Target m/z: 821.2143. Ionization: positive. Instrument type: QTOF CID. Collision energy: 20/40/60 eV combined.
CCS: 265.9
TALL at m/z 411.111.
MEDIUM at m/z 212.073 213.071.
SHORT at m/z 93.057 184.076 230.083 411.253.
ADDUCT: [2M+H]+
NEUTRAL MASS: 410.1033
FORMULA: C22H19ClN2O4
FRAGMENTS: 411.111 C22H20ClN2O4+
SMILES: O(Cc1cccnc1)c1cccc(C(=O)NC(Cc2cccc(Cl)c2)C(=O)O)c1
NAME: 3-(3-chlorophenyl)-2-({3-[(pyridin-3-yl)methoxy]phenyl}formamido)propanoic acid
